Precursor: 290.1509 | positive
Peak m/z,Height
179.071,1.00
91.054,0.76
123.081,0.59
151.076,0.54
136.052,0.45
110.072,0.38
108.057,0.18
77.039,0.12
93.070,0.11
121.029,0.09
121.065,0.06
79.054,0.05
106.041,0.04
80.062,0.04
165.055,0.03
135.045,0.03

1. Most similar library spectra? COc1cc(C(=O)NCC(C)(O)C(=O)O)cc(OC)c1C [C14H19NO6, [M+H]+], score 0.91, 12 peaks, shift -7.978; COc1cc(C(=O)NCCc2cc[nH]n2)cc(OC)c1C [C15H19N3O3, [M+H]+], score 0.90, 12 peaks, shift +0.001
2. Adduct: [M+H]+
3. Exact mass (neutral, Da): 289.1426
4. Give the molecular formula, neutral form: C15H19N3O3
5. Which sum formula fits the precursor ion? C15H20N3O3+
6. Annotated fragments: 179.071 C10H11O3+; 151.076 C9H11O2+; 136.052 C6H6N3O+; 123.081 C8H11O+; 110.072 C5H8N3+; 108.057 C5H6N3+; 91.054 C7H7+; 77.039 C6H5+
7. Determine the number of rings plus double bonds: 8
8. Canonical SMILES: COc1cc(C(=O)N(C)c2cnn(C)c2)cc(OC)c1C
9. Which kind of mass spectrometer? Bruker timsTOF Pro 2
10. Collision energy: 40 eV
11. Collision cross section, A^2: 166.9
